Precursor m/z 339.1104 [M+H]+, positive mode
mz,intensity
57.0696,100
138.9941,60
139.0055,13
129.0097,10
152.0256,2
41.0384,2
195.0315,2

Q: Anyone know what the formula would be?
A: C16H19ClN2O4
Q: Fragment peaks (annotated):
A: 138.9941 C7H4ClO+; 57.0696 C4H9+
Q: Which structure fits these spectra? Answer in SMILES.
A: COC(=O)C1=NN(C(=O)c2cccc(Cl)c2)C(O)(C(C)(C)C)C1
Q: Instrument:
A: Orbitrap ID-X
Q: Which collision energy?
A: NCE 60
